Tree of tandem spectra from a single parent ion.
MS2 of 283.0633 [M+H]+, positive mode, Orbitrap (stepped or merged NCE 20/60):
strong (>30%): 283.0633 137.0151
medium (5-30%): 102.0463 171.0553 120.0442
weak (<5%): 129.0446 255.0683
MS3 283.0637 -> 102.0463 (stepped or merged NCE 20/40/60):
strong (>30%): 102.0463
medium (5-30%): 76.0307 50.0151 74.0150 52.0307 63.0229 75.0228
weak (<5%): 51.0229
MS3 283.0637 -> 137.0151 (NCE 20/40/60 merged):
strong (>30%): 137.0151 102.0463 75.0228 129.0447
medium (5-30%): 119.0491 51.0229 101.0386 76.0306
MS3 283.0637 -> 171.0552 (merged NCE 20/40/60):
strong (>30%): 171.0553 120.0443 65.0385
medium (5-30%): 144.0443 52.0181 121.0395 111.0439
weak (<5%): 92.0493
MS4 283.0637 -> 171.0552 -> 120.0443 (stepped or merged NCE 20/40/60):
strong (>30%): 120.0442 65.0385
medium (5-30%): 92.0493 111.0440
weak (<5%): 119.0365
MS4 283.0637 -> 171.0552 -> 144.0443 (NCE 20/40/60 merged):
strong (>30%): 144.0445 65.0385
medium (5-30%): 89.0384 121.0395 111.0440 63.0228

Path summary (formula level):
C16H12ClN2O+ -(C6H5Cl)-> C10H7N2O+ -(C3HN)-> C7H6NO+
C16H12ClN2O+ -(C6H5Cl)-> C10H7N2O+ -(CHN)-> C9H6NO+
Question: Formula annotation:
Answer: C16H11ClN2O
Question: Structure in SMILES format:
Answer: c1cc(O)ccc1-c1nccc(-c2ccc(Cl)cc2)n1
